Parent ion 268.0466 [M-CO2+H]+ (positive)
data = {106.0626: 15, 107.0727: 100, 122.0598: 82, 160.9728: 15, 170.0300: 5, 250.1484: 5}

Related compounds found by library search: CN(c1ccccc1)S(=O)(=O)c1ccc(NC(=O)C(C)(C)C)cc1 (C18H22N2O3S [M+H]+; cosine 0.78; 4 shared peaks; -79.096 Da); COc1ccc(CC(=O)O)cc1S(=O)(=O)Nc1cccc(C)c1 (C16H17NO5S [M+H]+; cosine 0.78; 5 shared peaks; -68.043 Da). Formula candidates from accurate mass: C13H13NO4S2 (+1.8 ppm), C12H10ClN3O5 (-5.6 ppm), C6H16ClFN3O4PS (+6.4 ppm); 67 CHNOPSFCl formulas within 10 ppm. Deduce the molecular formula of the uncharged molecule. C13H13NO4S2. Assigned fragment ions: 160.9728 C5H5O2S2+, 122.0598 C7H8NO+, 107.0727 C7H9N+. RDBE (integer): 8. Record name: 2-methyl-4-(5-methylthiophene-2-sulfonamido)benzoic acid. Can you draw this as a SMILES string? Cc1ccc(S(=O)(=O)Nc2ccc(C(=O)O)c(C)c2)s1. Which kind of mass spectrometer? Bruker timsTOF Pro 2. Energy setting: 20 eV. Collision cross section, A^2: 154.6.
